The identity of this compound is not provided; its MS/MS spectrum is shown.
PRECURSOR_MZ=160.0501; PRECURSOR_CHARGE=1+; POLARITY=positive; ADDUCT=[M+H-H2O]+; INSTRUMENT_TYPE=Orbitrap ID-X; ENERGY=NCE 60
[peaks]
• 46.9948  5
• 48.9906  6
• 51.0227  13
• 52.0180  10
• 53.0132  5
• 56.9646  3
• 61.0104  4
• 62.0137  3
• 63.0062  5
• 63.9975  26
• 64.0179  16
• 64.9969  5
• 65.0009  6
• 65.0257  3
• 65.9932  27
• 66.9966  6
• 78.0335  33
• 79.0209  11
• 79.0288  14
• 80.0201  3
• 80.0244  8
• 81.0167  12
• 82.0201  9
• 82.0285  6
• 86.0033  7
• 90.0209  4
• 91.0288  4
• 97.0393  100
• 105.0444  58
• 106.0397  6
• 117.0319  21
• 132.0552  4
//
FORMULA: C8H7N3O2
SMILES: Cc1nn2cccnc2c1C(=O)O
